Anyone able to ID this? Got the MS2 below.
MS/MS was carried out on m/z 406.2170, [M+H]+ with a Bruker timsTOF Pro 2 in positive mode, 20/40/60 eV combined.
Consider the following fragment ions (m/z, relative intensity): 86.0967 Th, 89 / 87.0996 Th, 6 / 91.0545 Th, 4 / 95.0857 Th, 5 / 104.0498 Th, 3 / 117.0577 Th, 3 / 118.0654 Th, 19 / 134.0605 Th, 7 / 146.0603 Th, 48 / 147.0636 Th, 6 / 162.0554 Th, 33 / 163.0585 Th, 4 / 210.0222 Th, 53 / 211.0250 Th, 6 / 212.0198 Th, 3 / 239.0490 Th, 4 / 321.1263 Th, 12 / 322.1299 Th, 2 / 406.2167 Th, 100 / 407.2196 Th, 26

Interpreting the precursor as [M+H]+ gives M = 406.2170 - 1.0073, i.e. 405.2097 Da.
Within 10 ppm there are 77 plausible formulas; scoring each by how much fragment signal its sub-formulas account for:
C14H31N9OS2 +1.0 ppm, 70%
C19H25F2N7O +2.1 ppm, 83%
C21H31N3O3S +2.7 ppm, 87%
C19H33F2N3S2 +3.3 ppm, 72%
C16H32ClN7OS +4.9 ppm, 71%
The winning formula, C21H31N3O3S, shows a +2.7 ppm deviation and RDBE 8.
Taking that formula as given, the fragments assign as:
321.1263 C16H21N2O3S+, loss of piperidine (C5H11N)
210.0222 C9H8NO3S+, loss of C12H24N2
146.0603 C9H8NO+, loss of C12H24N2O2S
134.0605 C8H8NO+, loss of C13H24N2O2S
118.0654 C8H8N+, loss of C13H24N2O3S
117.0577 C8H7N+, loss of C13H25N2O3S
95.0857 C7H11+, loss of C14H21N3O3S
91.0545 C7H7+, loss of C14H25N3O3S; benzyl/tropylium
86.0967 C5H12N+, loss of C16H20N2O3S
The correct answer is 2-oxo-N-{[1-(piperidin-1-yl)cyclohexyl]methyl}-1,2,3,4-tetrahydroquinoline-6-sulfonamide, C21H31N3O3S, SMILES O=C1CCc2cc(S(=O)(=O)NCC3(N4CCCCC4)CCCCC3)ccc2N1.
